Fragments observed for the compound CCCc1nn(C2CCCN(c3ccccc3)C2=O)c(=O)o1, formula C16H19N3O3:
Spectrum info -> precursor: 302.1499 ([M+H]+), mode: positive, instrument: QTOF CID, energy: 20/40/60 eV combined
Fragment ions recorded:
70.066 5 C4H8N+
77.039 6 C6H5+
104.050 7 C7H6N+
118.066 5 C8H8N+
119.071 6
144.082 9 C10H10N+
145.089 16 C10H11N+
146.097 44 C10H12N+
161.108 26
173.084 5 C11H11NO+
187.088 30
188.119 6 C11H14N3+
189.104 18
215.082 11 C12H11N2O2+
258.160 47 C15H20N3O+
302.151 100 C16H20N3O3+
Ion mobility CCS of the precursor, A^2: 169.7
